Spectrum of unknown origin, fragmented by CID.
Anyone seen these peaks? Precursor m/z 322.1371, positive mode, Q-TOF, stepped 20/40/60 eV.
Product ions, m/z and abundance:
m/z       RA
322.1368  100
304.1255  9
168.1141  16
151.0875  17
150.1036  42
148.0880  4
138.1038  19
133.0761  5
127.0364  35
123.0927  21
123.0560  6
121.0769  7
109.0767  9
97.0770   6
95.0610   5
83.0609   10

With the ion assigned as [M+H]+, the free molecule has mass 322.1371 - 1.0073 = 321.1298.
My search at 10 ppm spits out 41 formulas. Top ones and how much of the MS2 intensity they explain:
C11H15N9O3 +0.1 ppm, 100%
C13H18F3N3O3 -0.6 ppm, 100%
C16H17F2N3O2 +2.9 ppm, 100%
Coverage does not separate C16H17F2N3O2 from C11H15N9O3; the formula is C16H17F2N3O2 (+2.9 ppm, RDBE 9).
Taking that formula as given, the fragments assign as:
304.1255 C16H16F2N3O+, loss of water (H2O)
133.0761 C8H9N2+, loss of C8H9F2NO2
127.0364 C7H5F2+, loss of C9H13N3O2
97.0770 C5H9N2+, loss of C11H9F2NO2
83.0609 C4H7N2+, loss of C12H11F2NO2
Substructure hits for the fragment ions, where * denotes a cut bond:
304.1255 *CCC(NC(=O)Cc1ccc(F)c(F)c1)C(*)c1nccn1C
127.0364 *Cc1ccc(F)c(F)c1
97.0770 *C(*)c1nccn1C
83.0609 *c1nccn1C
In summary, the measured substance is Cn1ccnc1C1OCCC1NC(=O)Cc1ccc(F)c(F)c1, of composition C16H17F2N3O2.
No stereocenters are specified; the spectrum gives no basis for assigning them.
